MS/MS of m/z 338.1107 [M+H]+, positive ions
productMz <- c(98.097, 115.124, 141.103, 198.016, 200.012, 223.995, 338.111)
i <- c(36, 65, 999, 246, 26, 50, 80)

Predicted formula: C14H19N5OS2. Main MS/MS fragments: 223.995 C8H6N3OS2+, 198.016 C7H8N3S2+, 141.103 C7H13N2O+, 115.124 C6H15N2+, 98.097 C6H12N+. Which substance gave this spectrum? 1-(1-methylpiperidin-4-yl)-3-[3-(3-methylthiophen-2-yl)-1,2,4-thiadiazol-5-yl]urea. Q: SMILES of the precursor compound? Cc1ccsc1-c1nsc(NC(=O)NC2CCN(C)CC2)n1. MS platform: Bruker timsTOF Pro 2. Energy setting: 20 eV. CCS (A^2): 181.2.
